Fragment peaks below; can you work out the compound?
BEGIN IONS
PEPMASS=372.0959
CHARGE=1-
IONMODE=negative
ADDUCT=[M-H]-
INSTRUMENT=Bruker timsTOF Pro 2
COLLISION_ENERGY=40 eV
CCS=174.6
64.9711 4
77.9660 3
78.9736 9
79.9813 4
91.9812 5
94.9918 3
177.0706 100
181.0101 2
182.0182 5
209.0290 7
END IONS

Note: [M-H]- assumed; M = 372.0959 + 1.0073 = 373.1032 Da.
There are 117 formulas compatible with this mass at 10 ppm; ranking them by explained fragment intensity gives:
C11H18F3N5O4S 0.0 ppm, 100%
C16H21ClFN3O2S +1.3 ppm, 100%
C12H22F2N3O4PS -1.3 ppm, 100%
C14H17F2N5O3S +3.1 ppm, 100%
C14H20FN5O2S2 -2.9 ppm, 98%
Coverage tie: C16H21ClFN3O2S and C11H18F3N5O4S. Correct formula C16H21ClFN3O2S, mass error +1.3 ppm, RDBE 7.
Interpreting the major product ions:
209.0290 C10H7ClFN2-, loss of C6H13NO2S
182.0182 C9H6ClFN-, loss of C7H14N2O2S
177.0706 C6H13N2O2S-, loss of C10H7ClFN
91.9812 CH2NO2S-, loss of C15H18ClFN2
79.9813 H2NO2S-, loss of C16H18ClFN2
64.9711 HO2S-, loss of C16H19ClFN3
Confirmed: O=S(=O)(NCCc1c[nH]c2cc(F)c(Cl)cc12)N1CCCCCC1 (C16H21ClFN3O2S).
